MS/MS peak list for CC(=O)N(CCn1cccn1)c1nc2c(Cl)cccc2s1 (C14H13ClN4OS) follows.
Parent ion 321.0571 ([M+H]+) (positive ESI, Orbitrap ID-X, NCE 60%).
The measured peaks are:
95.0603:27[C5H7N2+] 142.9717:33 149.0294:27 157.9826:20 169.9827:115[C7H5ClNS+] 183.9985:183 211.0094:999[C9H8ClN2S+]
